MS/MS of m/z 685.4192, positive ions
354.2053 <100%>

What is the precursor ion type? [2M+Na]+
Monoisotopic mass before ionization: 331.2147
What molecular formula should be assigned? C20H29NO3
MS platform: Bruker timsTOF Pro 2
Energy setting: 60 eV
Collision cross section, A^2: 277.2
